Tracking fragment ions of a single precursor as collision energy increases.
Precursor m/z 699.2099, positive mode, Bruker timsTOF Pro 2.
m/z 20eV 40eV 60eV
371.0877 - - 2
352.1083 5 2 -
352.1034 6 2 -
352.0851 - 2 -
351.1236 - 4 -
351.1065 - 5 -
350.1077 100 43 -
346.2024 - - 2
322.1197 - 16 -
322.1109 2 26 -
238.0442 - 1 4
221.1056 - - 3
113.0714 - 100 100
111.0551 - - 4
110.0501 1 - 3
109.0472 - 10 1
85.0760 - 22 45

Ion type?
[2M+H]+
Propose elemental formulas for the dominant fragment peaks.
113.0714 C5H9N2O+; 85.0760 C4H9N2+
Give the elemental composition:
C15H16FN5O2S
Structural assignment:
O=C1CN(Cc2nnc(C(=O)NCc3ccc(F)cc3)s2)CCN1
